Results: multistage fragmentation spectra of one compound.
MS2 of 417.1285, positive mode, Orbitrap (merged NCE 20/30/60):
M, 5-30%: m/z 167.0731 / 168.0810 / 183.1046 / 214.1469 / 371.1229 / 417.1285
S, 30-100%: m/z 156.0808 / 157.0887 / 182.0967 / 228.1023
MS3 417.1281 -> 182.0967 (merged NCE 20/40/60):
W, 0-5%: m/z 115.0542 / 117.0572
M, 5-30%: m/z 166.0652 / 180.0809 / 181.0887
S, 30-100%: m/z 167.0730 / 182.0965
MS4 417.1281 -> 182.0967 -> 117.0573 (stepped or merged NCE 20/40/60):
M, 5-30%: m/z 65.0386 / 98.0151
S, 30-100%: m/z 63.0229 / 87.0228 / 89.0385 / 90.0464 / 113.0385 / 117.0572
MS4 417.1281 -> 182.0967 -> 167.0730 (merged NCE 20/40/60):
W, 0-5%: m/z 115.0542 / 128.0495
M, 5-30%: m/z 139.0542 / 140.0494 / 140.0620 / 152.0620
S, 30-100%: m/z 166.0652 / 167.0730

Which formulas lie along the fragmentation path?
C21H22FN2O4S+ -(C8H10FNO4S)-> C13H12N+ -(C5H5)-> C8H7N+
C21H22FN2O4S+ -(C8H10FNO4S)-> C13H12N+ -(CH3)-> C12H9N+
Q: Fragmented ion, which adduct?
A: [M+H]+
Q: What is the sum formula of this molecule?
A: C21H21FN2O4S
Q: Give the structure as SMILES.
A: c1cc(F)ccc1S(=O)(=O)N(C)C1CCc2c(CC(=O)O)c3ccccc3n2C1
